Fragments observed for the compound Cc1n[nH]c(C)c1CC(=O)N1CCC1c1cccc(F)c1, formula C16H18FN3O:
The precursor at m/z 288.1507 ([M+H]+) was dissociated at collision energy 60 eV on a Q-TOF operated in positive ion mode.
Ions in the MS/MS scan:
M/Z          RA           ion
======================================
68.050       11           C4H6N+
69.058       10           C4H7N+
82.066       4            C5H8N+
109.045      7            C7H6F+
109.076      100          C6H9N2+
115.055      9            C9H7+
133.045      6            C9H6F+
137.071      4            C7H9N2O+
CCS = 171.8
